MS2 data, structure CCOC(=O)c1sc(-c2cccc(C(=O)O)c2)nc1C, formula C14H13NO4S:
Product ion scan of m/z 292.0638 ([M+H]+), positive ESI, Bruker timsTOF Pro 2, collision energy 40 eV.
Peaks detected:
{mz 73.012 intens 3; mz 104.051 intens 10; mz 148.040 intens 7; mz 165.001 intens 3; mz 174.038 intens 9 C10H8NS+; mz 176.054 intens 26 C10H10NS+; mz 202.033 intens 8 C11H8NOS+; mz 218.028 intens 13 C11H8NO2S+; mz 220.044 intens 46 C11H10NO2S+; mz 246.022 intens 11 C12H8NO3S+; mz 264.033 intens 100 C12H10NO4S+}
Ion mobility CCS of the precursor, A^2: 168.1
